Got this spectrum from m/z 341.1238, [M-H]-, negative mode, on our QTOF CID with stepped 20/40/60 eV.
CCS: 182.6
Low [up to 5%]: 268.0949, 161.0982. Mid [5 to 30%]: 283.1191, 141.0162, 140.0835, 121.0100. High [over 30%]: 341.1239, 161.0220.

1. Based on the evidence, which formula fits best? C15H17F3N4O2
2. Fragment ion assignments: 283.1191 C15H15N4O2-; 161.0220 C7H4F3O-; 141.0162 C7H3F2O-; 121.0100 C7H2FO-
3. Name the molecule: N-[1-methyl-3-(propan-2-yl)-1H-1,2,4-triazol-5-yl]-2-[4-(trifluoromethyl)phenoxy]acetamide
4. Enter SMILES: CC(C)c1nc(NC(=O)COc2ccc(C(F)(F)F)cc2)n(C)n1
